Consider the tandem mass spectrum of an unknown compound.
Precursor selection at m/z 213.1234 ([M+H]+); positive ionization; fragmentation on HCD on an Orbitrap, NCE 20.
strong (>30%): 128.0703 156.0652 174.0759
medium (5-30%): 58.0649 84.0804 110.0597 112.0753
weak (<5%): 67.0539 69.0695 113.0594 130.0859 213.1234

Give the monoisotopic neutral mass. 212.1161
Which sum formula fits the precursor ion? C10H17N2O3+
Which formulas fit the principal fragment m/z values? 156.0652 C7H10NO3+, 128.0703 C6H10NO2+, 112.0753 C6H10NO+, 110.0597 C6H8NO+, 84.0804 C5H10N+, 67.0539 C5H7+, 58.0649 C3H8N+
The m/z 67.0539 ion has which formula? C5H7+
Single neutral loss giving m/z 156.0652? C3H7N
Diagnostic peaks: 84.0804 = tetrahydropyridinium (piperidine type)
Formula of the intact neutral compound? C10H16N2O3
In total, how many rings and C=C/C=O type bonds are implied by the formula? 4
What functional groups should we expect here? carboxylic acid, urea, piperidine
Connectivity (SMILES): O=C(O)C1CCN(C(=O)NC2CC2)CC1
